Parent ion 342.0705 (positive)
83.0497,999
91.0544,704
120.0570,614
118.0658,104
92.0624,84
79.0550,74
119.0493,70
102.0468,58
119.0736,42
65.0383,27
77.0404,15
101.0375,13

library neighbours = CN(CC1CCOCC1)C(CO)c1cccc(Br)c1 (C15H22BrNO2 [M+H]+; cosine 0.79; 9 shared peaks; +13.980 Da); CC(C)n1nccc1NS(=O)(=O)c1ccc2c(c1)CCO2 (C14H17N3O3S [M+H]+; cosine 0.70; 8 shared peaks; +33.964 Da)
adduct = [M+H]+
formula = C15H20BrNO3
fragments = 120.0570 C8H8O+; 91.0544 C7H7+; 83.0497 C5H7O+
diagnostic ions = 91.0544 = benzyl/tropylium
smiles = O=C(CC1CCOCC1)NC(CO)c1cccc(Br)c1
name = N-[1-(3-bromophenyl)-2-hydroxyethyl]-2-(oxan-4-yl)acetamide
instrument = Bruker timsTOF Pro 2
collision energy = 60 eV
ccs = 173.1
